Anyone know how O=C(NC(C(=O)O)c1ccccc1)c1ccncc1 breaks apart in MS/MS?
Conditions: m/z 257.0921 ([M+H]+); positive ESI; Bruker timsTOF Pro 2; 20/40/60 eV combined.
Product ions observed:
211.087 = 100 (C13H11N2O+)
257.093 = 70 (C14H13N2O3+)
79.042 = 26 (C5H5N+)
213.103 = 23 (C13H13N2O+)
80.050 = 19 (C5H6N+)
123.056 = 15 (C6H7N2O+)
183.092 = 9 (C12H11N2+)
167.073 = 6
91.055 = 4 (C7H7+)
168.081 = 4
108.045 = 4 (C6H6NO+)
169.088 = 3
195.092 = 3 (C13H11N2+)
95.061 = 2 (C5H7N2+)
193.076 = 2 (C13H9N2+)
106.065 = 2 (C7H8N+)
CCS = 167.3
